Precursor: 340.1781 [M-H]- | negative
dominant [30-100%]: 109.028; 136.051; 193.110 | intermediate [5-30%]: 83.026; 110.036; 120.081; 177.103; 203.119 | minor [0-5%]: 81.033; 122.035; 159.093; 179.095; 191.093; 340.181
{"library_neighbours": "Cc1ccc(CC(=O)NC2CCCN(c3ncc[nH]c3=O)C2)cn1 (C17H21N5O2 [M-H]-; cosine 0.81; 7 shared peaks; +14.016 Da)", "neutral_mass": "341.1852", "formula": "C18H23N5O2", "precursor_ion": "C18H22N5O2-", "fragments": "193.110 C9H13N4O-; 136.051 C6H6N3O-; 120.081 C8H10N-; 110.036 C4H4N3O-; 83.026 C3H3N2O-", "smiles": "Cc1cccc(C)c1NC(=O)CN1CCN(c2ncc[nH]c2=O)CC1", "name": "N-(2,6-dimethylphenyl)-2-[4-(3-oxo-3,4-dihydropyrazin-2-yl)piperazin-1-yl]acetamide", "instrument": "Bruker timsTOF Pro 2", "collision_energy": "40 eV", "ccs": "192.2"}
